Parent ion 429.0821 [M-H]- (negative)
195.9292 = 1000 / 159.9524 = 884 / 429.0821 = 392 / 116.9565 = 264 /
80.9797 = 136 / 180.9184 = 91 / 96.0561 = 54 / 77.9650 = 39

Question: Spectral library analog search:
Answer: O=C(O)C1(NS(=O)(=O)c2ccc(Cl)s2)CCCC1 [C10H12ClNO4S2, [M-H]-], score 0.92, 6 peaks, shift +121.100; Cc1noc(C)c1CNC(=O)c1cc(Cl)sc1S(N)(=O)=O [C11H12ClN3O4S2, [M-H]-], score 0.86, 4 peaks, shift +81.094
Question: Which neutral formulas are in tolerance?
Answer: C16H25Cl2FN2O4S (-0.5 ppm), C18H16ClFN8S (+0.6 ppm), C17H23ClN4O3S2 (-1.5 ppm), C10H11F5N10O4 (+2.1 ppm), C10H19F5N6O3S2 (+3.2 ppm); 162 CHNOPSFCl formulas within 5 ppm
Question: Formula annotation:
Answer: C17H23ClN4O3S2
Question: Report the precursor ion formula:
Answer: C17H22ClN4O3S2-
Question: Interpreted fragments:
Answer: 195.9292 C4H3ClNO2S2-, 180.9184 C4H2ClO2S2-, 116.9565 C4H2ClS-
Question: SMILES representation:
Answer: Cc1cc(NC(=O)C2CCN(S(=O)(=O)c3ccc(Cl)s3)CC2)n(C(C)C)n1
Question: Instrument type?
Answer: Orbitrap ID-X
Question: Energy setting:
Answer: stepped or merged NCE 20/45/60
